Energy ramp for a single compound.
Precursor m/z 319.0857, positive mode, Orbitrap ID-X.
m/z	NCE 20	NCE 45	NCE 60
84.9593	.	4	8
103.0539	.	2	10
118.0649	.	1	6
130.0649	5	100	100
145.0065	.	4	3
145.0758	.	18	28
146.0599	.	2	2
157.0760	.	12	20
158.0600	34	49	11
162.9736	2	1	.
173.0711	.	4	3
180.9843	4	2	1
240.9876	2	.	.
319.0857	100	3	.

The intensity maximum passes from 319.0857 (C14H15N4O3S+) at low energy to 130.0649 (C9H8N+) at high energy.
{"adduct": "[M+H]+", "fragments": "158.0600 C10H8NO+, 157.0760 C10H9N2+, 145.0758 C9H9N2+, 130.0649 C9H8N+", "formula": "C14H14N4O3S", "smiles": "Cn1cc(S(=O)(=O)NCc2cccnc2-c2ccco2)cn1"}
